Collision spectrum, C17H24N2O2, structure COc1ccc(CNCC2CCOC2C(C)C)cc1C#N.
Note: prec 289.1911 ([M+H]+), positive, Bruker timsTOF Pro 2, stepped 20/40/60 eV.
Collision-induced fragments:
77.039 = 47 (C6H5+), 91.055 = 282 (C7H7+), 103.042 = 25 (C7H5N+), 117.058 = 26 (C8H7N+), 118.066 = 22 (C8H8N+), 119.050 = 58 (C8H7O+), 146.061 = 999 (C9H8NO+), 289.192 = 60 (C17H25N2O2+)
Collision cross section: 175.9
